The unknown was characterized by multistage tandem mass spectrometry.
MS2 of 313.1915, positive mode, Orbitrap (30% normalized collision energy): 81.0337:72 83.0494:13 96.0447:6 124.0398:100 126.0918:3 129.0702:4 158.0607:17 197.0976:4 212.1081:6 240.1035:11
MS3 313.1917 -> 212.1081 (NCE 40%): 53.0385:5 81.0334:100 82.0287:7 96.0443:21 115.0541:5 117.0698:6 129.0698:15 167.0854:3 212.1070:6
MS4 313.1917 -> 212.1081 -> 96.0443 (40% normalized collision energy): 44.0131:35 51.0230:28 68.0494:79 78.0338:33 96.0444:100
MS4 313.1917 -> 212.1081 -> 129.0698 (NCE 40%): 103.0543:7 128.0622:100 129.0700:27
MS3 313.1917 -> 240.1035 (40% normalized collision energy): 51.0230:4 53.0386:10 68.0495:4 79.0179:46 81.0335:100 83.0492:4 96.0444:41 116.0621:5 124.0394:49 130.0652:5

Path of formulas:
C19H25N2O2+ -(C5H11NO)-> C14H14NO+ -(C9H8)-> C5H6NO+
C19H25N2O2+ -(C4H11N)-> C15H14NO2+
Q: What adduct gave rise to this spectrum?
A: [M+H]+
Q: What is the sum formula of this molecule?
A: C19H24N2O2
Q: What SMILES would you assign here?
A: CCN(CC)Cc1ccc(C(=O)NC2Cc3ccccc3C2)o1
